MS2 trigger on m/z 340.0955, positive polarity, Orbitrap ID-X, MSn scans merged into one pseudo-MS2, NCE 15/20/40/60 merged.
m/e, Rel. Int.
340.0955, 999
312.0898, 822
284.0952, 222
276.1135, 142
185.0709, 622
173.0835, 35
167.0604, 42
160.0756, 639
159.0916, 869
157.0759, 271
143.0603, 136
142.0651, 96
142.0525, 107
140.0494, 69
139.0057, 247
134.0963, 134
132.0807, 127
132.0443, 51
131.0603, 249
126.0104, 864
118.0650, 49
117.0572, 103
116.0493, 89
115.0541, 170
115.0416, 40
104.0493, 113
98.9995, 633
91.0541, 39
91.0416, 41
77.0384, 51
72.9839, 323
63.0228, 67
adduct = [M+H]+
formula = C17H14ClN5O
precursor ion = C17H15ClN5O+
fragments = 160.0756 C10H10NO+; 134.0963 C9H12N+; 132.0807 C9H10N+; 115.0541 C9H7+; 104.0493 C7H6N+
smiles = CC1Cc2ccccc2N1C(=O)c1nnn(-c2ccc(Cl)cc2)n1
